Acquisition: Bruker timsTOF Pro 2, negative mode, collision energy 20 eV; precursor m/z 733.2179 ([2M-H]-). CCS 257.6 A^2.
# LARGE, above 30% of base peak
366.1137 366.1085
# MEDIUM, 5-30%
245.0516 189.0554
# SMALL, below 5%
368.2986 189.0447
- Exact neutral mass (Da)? 367.1132
- Predicted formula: C20H15F2N3O2
- What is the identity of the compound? 1-(4-fluorophenyl)-N-[2-(3-fluorophenyl)cyclopropyl]-6-oxo-1,6-dihydropyridazine-3-carboxamide
- 2D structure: O=C(NC1CC1c1cccc(F)c1)c1ccc(=O)n(-c2ccc(F)cc2)n1
